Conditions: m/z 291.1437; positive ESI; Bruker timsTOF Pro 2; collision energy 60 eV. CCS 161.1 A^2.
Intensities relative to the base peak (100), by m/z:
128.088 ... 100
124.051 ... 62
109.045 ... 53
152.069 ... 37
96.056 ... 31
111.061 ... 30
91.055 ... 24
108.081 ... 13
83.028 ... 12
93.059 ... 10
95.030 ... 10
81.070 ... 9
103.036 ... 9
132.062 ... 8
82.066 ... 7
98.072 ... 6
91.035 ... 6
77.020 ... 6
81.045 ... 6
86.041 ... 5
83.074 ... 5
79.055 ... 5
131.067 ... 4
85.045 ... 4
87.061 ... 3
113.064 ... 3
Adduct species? [M+H]+
Molecule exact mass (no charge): 290.1354
Precursor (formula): C12H18F3N4O+
Neutral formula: C12H17F3N4O
Degree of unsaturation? 5
Connectivity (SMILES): Cn1ccc(NC(=O)N2CCC(C(F)(F)F)C2(C)C)n1
